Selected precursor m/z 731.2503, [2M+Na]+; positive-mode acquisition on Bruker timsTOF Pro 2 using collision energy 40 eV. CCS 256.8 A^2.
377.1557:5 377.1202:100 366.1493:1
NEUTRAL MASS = 354.1304
FORMULA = C16H17F3N4O2
